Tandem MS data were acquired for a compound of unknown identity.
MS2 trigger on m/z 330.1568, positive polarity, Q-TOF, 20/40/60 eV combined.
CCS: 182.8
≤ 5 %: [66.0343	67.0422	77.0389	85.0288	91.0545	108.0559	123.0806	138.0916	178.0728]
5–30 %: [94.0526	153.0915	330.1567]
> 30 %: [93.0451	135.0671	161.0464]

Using [M+H]+, the arithmetic 330.1568 - 1.0073 gives 329.1495 Da for M.
Candidates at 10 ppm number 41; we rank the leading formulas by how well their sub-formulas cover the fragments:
C13H20FN5O4 -1.2 ppm, 100%
C16H19N5O3 +2.2 ppm, 100%
C14H24N3O4P -2.8 ppm, 100%
C15H24ClN3O3 -3.3 ppm, 100%
Fragment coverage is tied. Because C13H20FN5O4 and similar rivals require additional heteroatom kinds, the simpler C16H19N5O3 is chosen (+2.2 ppm; RDBE 10).
How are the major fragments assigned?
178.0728 C7H8N5O+, loss of C9H12O2
161.0464 C7H5N4O+, loss of C9H15NO2
153.0915 C9H13O2+, loss of C7H7N5O
135.0671 C6H7N4+, loss of C10H13NO3
123.0806 C8H11O+, loss of C8H9N5O2
Structural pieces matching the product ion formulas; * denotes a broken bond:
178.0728 *NC(=O)Nc1nnc2ccccn12
161.0464 *C(=O)Nc1nnc2ccccn12
153.0915 *C(COC)c1ccc(CC)o1
135.0671 *Nc1nnc2ccccn12
Annotation: CCc1ccc(C(COC)NC(=O)Nc2nnc3ccccn23)o1, C16H19N5O3
